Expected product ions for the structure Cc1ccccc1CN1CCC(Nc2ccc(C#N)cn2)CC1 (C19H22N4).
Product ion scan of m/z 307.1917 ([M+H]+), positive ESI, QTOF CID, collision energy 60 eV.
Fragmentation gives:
Large: 77.0391 [C6H5+]	105.0709 [C8H9+]. Medium: 79.0547 [C6H7+]	103.0552 [C8H7+].
